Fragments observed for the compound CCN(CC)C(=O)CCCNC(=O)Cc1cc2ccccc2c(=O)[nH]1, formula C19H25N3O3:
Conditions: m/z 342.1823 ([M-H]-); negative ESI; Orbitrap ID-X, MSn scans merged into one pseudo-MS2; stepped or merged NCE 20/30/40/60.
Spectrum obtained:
m/z 41.9984: 236 = CNO-; 115.0430: 28 = C8H5N-; 115.0554: 77; 158.0609: 1000 = C10H8NO-; 342.1821: 49 = C19H24N3O3-.
